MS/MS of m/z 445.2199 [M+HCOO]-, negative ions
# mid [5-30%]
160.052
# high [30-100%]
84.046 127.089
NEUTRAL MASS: 400.2223
CANDIDATE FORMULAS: C25H30F2O2 (+0.8 ppm), C20H28N6O3 (-1.5 ppm), C14H30F2N6O5 (-7.2 ppm), C22H34ClFO3 (+9.1 ppm), C21H34FO4P (+9.6 ppm); 76 CHNOPSFCl formulas within 10 ppm
FORMULA: C20H28N6O3
FRAGMENTS: 160.052 C8H6N3O-, 127.089 C6H11N2O-, 84.046 C4H6NO-
GROUPS: amide; urea; pyridine; piperazine; pyrrolidine
SMILES: CC1CN(C(=O)Nc2ccc(N3CCN(C(=O)C4CC4)CC3)nc2)CC1C(N)=O
INSTRUMENT: Bruker timsTOF Pro 2
COLLISION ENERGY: 60 eV
CCS: 223.0
